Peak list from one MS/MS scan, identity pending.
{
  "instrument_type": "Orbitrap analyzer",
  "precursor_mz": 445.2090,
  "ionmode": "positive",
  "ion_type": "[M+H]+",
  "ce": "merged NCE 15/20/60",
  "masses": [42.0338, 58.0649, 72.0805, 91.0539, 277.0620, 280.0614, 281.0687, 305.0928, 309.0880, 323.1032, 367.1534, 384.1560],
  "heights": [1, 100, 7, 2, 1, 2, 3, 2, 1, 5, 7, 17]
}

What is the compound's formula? C22H28N4O6. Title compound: Banoxantrone. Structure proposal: C[N+](C)([O-])CCNc1ccc(NCC[N+](C)(C)[O-])c2c1C(=O)c1c(O)ccc(O)c1C2=O.
